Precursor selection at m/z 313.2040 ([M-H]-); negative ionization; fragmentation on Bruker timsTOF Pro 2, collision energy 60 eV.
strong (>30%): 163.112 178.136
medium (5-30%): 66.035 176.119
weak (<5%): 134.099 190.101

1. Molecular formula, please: C18H26N4O
2. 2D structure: CC(C)n1cccc1C(=O)Nc1cc(C2CCCCC2)nn1C
